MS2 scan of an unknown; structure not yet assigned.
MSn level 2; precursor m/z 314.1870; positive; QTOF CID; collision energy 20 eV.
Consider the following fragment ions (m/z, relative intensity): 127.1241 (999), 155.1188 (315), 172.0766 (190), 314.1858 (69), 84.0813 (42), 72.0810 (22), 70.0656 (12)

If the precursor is [M+H]+, then M = 314.1870 - 1.0073 = 313.1797 Da.
Accurate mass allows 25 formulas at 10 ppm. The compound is C18H23N3O2 (+2.2 ppm, 9 rings plus double bonds).
Top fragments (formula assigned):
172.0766 C11H10NO+, loss of C7H14N2O
155.1188 C8H15N2O+, loss of C10H9NO
127.1241 C7H15N2+, loss of C11H9NO2
84.0813 C5H10N+, loss of C13H14N2O2
The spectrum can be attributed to (3S)-3-ethyl-4-[(4-methyl-2-phenyl-1,3-oxazol-5-yl)methyl]-1,4-diazepan-2-one, C18H23N3O2, CCC1C(=O)NCCCN1Cc1oc(-c2ccccc2)nc1C.
